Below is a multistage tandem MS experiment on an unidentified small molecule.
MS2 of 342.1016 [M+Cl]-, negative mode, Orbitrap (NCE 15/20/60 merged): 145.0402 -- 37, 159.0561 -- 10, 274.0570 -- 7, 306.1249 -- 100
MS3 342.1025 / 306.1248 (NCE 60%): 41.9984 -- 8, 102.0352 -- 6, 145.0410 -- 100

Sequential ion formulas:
C18H17ClN3O2-, minus ClH gives C18H16N3O2-
Assigned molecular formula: C18H17N3O2
In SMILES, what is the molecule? Cc1ccc(C)c(NC(=O)Cn2cnc3ccccc3c2=O)c1
